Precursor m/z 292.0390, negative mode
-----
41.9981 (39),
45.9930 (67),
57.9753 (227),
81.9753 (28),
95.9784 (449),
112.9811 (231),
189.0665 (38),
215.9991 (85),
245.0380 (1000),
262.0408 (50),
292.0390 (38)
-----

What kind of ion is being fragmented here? [M-H]-
Formula: C12H11N3O4S
Motif-indicating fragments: 41.9981 = cyanate
Q: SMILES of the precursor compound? CCOc1ccc(C(=O)Nc2ncc([N+](=O)[O-])s2)cc1
MS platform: Orbitrap ID-X
CE: NCE 30%
